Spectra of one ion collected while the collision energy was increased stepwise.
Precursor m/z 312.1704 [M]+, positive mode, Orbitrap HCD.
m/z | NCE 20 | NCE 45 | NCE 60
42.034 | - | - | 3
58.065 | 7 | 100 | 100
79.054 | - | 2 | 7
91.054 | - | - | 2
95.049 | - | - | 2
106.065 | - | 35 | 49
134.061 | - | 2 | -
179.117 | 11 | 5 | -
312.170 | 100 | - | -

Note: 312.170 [C18H22N3O2+] is the top peak at low CE, replaced by 58.065 [C3H8N+] once the energy is high.
{"fragments": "179.117 C10H15N2O+, 106.065 C7H8N+, 58.065 C3H8N+", "formula": "C18H22N3O2+", "smiles": "C[N+](C)(CC(=O)Nc1ccccc1)CC(=O)Nc1ccccc1", "name": "Carcainium"}
